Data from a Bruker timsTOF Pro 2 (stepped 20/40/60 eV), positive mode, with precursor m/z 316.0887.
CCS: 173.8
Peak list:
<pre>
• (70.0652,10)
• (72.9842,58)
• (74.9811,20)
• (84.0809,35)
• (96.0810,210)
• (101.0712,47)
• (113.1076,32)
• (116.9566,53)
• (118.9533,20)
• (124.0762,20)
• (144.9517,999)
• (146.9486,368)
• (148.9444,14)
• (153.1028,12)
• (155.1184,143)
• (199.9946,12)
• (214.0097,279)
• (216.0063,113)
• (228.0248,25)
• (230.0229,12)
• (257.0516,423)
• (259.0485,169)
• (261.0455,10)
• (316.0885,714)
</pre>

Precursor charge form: [M+H]+. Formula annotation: C13H18ClN3O2S. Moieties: amide, tertiary amine, piperidine, thiophene, aryl chloride. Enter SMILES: CNC(=O)CN1CCC(NC(=O)c2ccc(Cl)s2)CC1.
